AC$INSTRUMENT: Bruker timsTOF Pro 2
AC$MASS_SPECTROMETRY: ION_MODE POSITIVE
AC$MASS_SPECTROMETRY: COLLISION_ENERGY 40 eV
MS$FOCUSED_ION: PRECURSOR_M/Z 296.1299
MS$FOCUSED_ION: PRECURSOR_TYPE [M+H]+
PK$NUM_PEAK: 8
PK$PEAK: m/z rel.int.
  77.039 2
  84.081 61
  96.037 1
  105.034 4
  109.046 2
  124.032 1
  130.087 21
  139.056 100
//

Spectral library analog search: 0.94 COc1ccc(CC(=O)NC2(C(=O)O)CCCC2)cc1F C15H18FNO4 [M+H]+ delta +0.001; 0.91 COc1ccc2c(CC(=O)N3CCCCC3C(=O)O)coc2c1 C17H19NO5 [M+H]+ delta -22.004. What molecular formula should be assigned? C15H18FNO4. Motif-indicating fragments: 84.081 = tetrahydropyridinium (piperidine type), 77.039 = phenyl. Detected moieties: carboxylic acid, amide, methoxy, benzene ring, piperidine, aryl fluoride. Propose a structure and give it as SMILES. COc1ccc(CC(=O)N2CCCCC2C(=O)O)cc1F.
